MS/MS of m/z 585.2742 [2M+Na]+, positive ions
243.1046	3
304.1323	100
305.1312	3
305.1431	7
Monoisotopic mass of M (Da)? 281.1427. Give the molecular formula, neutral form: C15H20FNO3. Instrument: Bruker timsTOF Pro 2. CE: 20 eV.
